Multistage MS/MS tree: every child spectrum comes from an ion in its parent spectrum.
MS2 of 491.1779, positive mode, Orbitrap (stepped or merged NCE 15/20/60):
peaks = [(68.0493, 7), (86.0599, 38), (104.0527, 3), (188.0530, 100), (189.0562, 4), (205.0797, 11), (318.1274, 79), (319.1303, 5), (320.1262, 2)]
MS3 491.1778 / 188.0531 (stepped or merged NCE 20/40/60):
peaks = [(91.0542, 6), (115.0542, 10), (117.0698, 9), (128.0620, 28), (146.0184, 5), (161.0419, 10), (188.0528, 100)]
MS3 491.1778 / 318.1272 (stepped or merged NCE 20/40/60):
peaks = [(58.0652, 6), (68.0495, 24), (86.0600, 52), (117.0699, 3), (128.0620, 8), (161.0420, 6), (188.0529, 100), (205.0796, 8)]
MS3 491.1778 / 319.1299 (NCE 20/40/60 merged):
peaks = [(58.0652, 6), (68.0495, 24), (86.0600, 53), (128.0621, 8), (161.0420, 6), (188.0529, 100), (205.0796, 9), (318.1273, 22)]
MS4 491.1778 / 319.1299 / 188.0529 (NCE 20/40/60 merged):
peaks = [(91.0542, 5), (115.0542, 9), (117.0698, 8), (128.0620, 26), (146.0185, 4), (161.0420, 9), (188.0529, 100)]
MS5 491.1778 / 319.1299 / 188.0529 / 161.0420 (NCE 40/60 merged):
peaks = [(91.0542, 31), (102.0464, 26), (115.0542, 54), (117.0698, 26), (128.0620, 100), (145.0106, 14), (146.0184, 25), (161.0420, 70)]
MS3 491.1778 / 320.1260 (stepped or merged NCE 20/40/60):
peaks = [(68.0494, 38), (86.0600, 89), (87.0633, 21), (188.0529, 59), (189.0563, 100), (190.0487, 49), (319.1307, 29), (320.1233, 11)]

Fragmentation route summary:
C23H31N4O4S2+, minus C12H21N3O4S gives C11H10NS+
C23H31N4O4S2+, minus C7H11NO2S gives C16H20N3O2S+
{"adduct": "[M+H]+", "formula": "C23H30N4O4S2", "smiles": "CC(=O)NC(C(=O)N1CC(O)CC1C(=O)NCc1ccc(-c2scnc2C)cc1)C(C)(C)S"}
